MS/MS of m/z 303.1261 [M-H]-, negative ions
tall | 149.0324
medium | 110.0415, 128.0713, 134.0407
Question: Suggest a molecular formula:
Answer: C15H17FN4O2
Question: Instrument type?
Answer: Orbitrap ID-X
Question: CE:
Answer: NCE 60%
